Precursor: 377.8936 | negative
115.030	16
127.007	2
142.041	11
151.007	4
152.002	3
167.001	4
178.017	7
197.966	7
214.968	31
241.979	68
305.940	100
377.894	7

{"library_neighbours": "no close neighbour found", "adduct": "[M-H]-", "formula": "C8H8Cl3N3O4S2", "precursor_ion": "C8H7Cl3N3O4S2-", "fragments": "305.940 C8H5ClN3O4S2-; 241.979 C8H5ClN3O2S-; 214.968 C7H4ClN2O2S-", "rdbe": "5", "class": "Benzothiadiazines", "smiles": "NS(=O)(=O)c1cc2c(cc1Cl)NC(C(Cl)Cl)NS2(=O)=O", "name": "6-Chloro-3-(dichloromethyl)-3,4-dihydro-2H-1,2,4-benzothiadiazine-7-sulfonamide 1,1-dioxide", "instrument": "Orbitrap ID-X", "collision_energy": "NCE 15/20/60 merged"}
